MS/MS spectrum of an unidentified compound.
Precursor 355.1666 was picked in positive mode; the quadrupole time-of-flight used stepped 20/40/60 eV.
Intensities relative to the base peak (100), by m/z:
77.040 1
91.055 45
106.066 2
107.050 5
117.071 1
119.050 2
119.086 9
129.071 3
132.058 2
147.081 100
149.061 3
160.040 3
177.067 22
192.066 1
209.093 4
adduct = [M+H]+
formula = C20H22N2O4
smiles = COC(=O)c1cccc(CNC(=O)NC2CC(C)Oc3ccccc32)c1
